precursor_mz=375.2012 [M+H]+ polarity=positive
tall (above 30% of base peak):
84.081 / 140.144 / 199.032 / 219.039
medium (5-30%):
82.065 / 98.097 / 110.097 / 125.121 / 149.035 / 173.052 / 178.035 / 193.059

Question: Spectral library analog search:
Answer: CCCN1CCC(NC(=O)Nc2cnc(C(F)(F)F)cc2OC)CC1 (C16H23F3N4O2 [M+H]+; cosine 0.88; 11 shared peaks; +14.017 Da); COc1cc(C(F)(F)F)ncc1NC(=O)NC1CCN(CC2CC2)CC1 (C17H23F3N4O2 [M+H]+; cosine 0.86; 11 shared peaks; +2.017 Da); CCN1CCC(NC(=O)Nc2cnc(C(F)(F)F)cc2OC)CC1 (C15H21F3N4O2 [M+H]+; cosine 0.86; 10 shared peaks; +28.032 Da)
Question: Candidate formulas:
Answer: C18H29F2N2O2P (+1.2 ppm), C17H25F3N4O2 (+2.6 ppm), C17H28F2N4OS (-3.4 ppm), C12H26N10O2S (-5.8 ppm); 64 CHNOPSFCl formulas within 10 ppm
Question: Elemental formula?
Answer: C17H25F3N4O2
Question: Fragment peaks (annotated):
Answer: 219.039 C8H6F3N2O2+, 199.032 C8H5F2N2O2+, 140.144 C9H18N+, 110.097 C7H12N+, 84.081 C5H10N+
Question: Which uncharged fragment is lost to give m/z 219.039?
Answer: C9H20N2
Question: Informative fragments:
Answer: 84.081 = tetrahydropyridinium (piperidine type)
Question: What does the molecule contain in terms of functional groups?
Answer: methoxy, tertiary amine, urea, pyridine, piperidine, trifluoromethyl
Question: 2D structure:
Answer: COc1cc(C(F)(F)F)ncc1NC(=O)NC1CCN(CC(C)C)CC1
Question: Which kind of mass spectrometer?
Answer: Bruker timsTOF Pro 2
Question: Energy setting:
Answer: 60 eV
Question: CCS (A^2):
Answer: 191.9
